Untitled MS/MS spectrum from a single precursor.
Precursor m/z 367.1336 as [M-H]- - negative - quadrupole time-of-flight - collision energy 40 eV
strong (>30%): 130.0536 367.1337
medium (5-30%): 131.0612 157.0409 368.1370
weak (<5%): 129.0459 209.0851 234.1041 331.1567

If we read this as [M-H]-, the neutral should be 367.1336 + 1.0073 = 368.1409 Da.
Within 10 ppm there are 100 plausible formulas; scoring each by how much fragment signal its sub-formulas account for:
C20H21ClN4O +1.3 ppm, 92%
C17H22ClFN4O2 -1.8 ppm, 90%
C10H19ClF2N10O +2.4 ppm, 89%
C18H26ClN2O2P -3.2 ppm, 92%
C19H26Cl2N2O -3.6 ppm, 92%
NOTE: C20H21ClN4O and C19H26Cl2N2O tie on coverage -> reporting C20H21ClN4O (+1.3 ppm, RDBE 12)
Going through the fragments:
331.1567 C20H19N4O-, loss of hydrogen chloride (ClH)
157.0409 C9H5N2O-, loss of C11H15ClN2
131.0612 C8H7N2-, loss of C12H13ClN2O
130.0536 C8H6N2-, loss of C12H14ClN2O
Spectrum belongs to 1-[4-(2-chlorophenyl)-1,4-diazepan-1-yl]-2-(1H-indazol-6-yl)ethan-1-one (C20H21ClN4O); structure given as O=C(Cc1ccc2cn[nH]c2c1)N1CCCN(c2ccccc2Cl)CC1.
